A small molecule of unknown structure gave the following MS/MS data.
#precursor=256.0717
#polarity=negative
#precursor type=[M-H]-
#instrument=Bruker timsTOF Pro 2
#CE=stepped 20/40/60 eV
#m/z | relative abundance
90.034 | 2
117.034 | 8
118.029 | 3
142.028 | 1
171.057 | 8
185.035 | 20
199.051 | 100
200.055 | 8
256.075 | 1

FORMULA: C13H11N3O3
SMILES: CNC(=O)Cn1cnc2c(oc3ccccc32)c1=O
NAME: N-methyl-2-{6-oxo-8-oxa-3,5-diazatricyclo[7.4.0.0,2,7]trideca-1(9),2(7),3,10,12-pentaen-5-yl}acetamide
